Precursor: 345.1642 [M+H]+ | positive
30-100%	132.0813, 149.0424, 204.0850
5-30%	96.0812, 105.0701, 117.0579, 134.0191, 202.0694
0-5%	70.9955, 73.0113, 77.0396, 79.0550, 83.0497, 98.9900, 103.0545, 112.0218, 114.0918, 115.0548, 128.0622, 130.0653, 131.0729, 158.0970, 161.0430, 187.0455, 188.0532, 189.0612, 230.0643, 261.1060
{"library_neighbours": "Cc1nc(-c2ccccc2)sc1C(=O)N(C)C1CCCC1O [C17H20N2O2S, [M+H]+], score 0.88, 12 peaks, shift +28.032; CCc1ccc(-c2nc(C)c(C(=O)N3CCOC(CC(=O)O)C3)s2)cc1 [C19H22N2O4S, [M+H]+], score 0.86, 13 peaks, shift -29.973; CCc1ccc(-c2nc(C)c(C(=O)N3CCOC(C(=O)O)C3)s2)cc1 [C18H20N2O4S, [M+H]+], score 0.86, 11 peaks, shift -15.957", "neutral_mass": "344.1558", "formula": "C19H24N2O2S", "fragments": "204.0850 C12H14NS+, 202.0694 C12H12NS+, 189.0612 C11H11NS+, 105.0701 C8H9+, 96.0812 C6H10N+", "rdbe": "9", "smiles": "s1c(-c2ccc(C)cc2C)nc(C)c1C(=O)N(C)C1CCCC1O", "instrument": "Bruker timsTOF Pro 2", "collision_energy": "60 eV", "ccs": "185.8"}
